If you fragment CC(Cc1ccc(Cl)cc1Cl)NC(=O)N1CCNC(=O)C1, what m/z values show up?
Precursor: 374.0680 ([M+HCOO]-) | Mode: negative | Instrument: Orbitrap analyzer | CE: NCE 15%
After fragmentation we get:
mass/charge, Intensity, annotation
44.9977, 999, 
158.9769, 50, C7H5Cl2-
168.0772, 228, C7H10N3O2-
328.0622, 402, C14H16Cl2N3O2-
